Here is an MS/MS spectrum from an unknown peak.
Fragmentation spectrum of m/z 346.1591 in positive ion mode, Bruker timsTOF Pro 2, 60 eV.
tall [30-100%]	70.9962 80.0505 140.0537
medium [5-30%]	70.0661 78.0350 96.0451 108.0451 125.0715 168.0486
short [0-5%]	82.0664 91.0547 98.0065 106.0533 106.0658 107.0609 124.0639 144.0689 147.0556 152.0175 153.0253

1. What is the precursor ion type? [M+H]+
2. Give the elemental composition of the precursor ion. C18H24N3O2S+
3. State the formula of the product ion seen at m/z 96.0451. C5H6NO+
4. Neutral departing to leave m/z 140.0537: C11H14N2O2
5. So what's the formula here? C18H23N3O2S
6. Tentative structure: CC(C)c1nc(CC(=O)NCc2ccnc(OCC3CC3)c2)cs1
